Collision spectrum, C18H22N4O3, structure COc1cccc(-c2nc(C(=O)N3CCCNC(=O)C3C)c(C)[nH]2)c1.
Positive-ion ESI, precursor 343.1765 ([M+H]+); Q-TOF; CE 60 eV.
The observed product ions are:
M/Z,Abundance,ion
215.082,100,C12H11N2O2+
160.077,92,
174.057,35,
200.059,35,C11H8N2O2+
172.065,28,C10H8N2O+
134.061,24,
146.061,18,
144.069,16,C9H8N2+
214.099,15,C12H12N3O+
133.066,14,
84.081,11,C5H10N+
171.080,11,
199.077,9,
187.088,7,C11H11N2O+
119.050,7,
117.058,6,
233.093,4,
145.053,4,C7H5N4+
143.061,4,C9H7N2+
77.039,4,C6H5+
